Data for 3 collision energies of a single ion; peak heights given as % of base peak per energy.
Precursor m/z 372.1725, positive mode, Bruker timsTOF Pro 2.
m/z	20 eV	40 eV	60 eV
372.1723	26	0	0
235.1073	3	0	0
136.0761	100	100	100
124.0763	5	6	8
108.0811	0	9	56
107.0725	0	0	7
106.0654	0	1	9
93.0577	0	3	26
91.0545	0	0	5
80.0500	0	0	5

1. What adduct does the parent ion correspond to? [M+H]+
2. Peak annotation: 136.0761 C8H10NO+, 108.0811 C7H10N+, 93.0577 C6H7N+
3. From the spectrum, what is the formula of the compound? C20H22FN3O3
4. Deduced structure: Cc1cc(C)c(CNC(=O)C2CC(=O)N(c3ccc(C)c(F)c3)C2)c(=O)[nH]1
